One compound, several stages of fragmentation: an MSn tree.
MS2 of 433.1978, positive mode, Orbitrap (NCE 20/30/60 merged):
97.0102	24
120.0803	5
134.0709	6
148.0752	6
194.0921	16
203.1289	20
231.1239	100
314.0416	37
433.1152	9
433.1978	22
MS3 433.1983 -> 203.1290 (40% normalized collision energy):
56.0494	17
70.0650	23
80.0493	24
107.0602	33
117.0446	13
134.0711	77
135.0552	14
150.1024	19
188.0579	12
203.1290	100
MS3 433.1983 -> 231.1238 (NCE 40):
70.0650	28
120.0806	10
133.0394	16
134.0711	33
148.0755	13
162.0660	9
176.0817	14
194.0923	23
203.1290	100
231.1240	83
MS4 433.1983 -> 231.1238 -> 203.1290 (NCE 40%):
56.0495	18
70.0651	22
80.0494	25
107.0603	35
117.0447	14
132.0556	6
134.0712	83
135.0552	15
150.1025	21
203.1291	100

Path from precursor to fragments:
C23H25N6O3+ -(C12H10N2O3)-> C11H15N4+
C23H25N6O3+ -(C11H10N2O2)-> C12H15N4O+ -(CO)-> C11H15N4+
Ion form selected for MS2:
[M+H]+
MolecularFormula:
C23H24N6O3
Tentative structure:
COc1ccccc1-c1ccc(=O)n(C2CN(C(=O)c3ccc(N4CCCC4)nn3)C2)n1
